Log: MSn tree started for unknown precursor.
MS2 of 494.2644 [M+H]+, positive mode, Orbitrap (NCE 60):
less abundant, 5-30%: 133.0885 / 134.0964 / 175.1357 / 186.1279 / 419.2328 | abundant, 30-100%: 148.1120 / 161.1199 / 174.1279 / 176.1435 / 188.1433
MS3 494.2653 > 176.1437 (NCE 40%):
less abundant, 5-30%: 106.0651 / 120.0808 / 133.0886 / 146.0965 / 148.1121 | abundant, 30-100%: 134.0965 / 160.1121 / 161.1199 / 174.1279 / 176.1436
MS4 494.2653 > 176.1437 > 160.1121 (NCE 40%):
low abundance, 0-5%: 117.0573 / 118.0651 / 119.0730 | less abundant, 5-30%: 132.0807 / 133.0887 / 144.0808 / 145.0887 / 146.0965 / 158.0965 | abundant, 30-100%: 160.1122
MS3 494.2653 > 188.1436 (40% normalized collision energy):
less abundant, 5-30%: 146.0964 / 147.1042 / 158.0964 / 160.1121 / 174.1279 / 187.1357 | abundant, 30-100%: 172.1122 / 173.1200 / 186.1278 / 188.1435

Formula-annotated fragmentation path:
C28H36N3O5+ -(C16H18N2O5)-> C12H18N+ -(CH4)-> C11H14N+
C28H36N3O5+ -(C15H18N2O5)-> C13H18N+
- What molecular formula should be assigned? C28H35N3O5
- Class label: Azaspirodecane derivatives
- Proposed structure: C1N2CCC(C)(O)C23CC2C1(CC1(C(=O)Nc4c1ccc1c4OC=CC(C)(C)O1)C2(C)C)N(C)C3=O
- Identify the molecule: Paraherquamide
- Which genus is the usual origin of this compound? Penicillium
